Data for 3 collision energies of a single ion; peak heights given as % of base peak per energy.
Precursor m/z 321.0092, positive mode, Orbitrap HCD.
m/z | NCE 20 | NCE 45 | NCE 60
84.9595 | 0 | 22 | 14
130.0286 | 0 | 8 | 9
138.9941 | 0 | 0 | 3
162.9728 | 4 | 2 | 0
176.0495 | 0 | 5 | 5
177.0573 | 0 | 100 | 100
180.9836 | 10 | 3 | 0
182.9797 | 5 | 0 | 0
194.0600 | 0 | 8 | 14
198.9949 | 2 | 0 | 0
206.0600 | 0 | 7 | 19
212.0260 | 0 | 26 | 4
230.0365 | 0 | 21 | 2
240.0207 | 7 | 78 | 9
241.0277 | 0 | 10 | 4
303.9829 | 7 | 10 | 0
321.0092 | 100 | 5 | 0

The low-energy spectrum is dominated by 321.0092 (C14H10ClN2O3S+), the high-energy spectrum by 177.0573 (C13H7N+).
Fragmented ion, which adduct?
[M+H-H2O]+
Suggest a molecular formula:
C14H11ClN2O4S
What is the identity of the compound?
chlorthalidone
Report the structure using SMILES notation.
NS(=O)(=O)c1cc(C2(O)NC(=O)c3ccccc32)ccc1Cl
